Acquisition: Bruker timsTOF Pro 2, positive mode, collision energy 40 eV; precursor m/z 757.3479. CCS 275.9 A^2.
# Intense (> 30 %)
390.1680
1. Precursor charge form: [2M+Na]+
2. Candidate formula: C22H25NO4
3. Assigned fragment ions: 390.1680 C22H25NNaO4+
